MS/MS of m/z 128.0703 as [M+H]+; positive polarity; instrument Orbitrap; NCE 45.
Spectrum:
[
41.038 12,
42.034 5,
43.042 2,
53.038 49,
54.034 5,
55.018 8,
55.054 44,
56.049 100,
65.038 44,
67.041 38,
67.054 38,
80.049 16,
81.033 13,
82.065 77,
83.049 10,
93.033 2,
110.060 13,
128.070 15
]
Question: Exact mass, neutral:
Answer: 127.0633
Question: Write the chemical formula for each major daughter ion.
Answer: 82.065 C5H8N+, 65.038 C5H5+, 56.049 C3H6N+, 55.054 C4H7+, 53.038 C4H5+
Question: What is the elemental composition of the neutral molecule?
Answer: C6H9NO2
Question: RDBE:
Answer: 3
Question: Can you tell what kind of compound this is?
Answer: Carboxylic acids and derivatives
Question: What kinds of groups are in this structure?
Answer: carboxylic acid; secondary amine; pyrrolidine
Question: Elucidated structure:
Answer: O=C(O)C12CC(CN1)C2
